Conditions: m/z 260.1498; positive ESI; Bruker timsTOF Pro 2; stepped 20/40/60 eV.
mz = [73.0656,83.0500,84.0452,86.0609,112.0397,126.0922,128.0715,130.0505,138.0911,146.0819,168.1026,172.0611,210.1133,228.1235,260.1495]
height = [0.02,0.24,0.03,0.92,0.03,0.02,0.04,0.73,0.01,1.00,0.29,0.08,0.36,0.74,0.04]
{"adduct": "[M+H]+", "formula": "C12H21NO5", "groups": "carboxylic acid; amide; methoxy; morpholine", "smiles": "COC(C)(C)CC(=O)N1CCOCC1CC(=O)O"}
